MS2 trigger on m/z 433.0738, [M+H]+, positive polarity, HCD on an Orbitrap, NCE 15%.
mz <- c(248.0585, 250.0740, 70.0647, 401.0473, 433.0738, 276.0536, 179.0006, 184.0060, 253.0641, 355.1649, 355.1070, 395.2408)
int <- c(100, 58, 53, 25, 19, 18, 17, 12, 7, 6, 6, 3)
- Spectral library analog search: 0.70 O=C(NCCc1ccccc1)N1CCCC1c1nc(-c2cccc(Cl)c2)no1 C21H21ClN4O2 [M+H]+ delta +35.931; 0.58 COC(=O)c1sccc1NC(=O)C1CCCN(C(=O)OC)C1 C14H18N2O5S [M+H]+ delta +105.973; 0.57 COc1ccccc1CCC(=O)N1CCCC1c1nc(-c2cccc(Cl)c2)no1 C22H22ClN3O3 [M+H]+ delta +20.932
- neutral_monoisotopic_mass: 432.0659
- MolecularFormula: C19H17ClN4O4S
- Fragment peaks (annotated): 401.0473 C18H14ClN4O3S+, 276.0536 C13H11ClN3O2+, 253.0641 C11H13N2O3S+, 250.0740 C12H13ClN3O+, 248.0585 C12H11ClN3O+, 184.0060 C7H6NO3S+, 179.0006 C8H4ClN2O+, 70.0647 C4H8N+
- List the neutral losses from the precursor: CH4O (methanol) to 401.0473
- Characteristic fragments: 70.0647 = pyrrolinium (proline/pyrrolidine immonium)
- Anyone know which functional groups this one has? ester; methoxy; urea; benzene ring; pyrrolidine; thiophene; aryl chloride
- Proposed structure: COC(=O)c1sccc1NC(=O)N1CCCC1c1nc(-c2cccc(Cl)c2)no1
- State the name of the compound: METHYL 3-({2-[3-(3-CHLOROPHENYL)-1,2,4-OXADIAZOL-5-YL]PYRROLIDINE-1-CARBONYL}AMINO)THIOPHENE-2-CARBOXYLATE
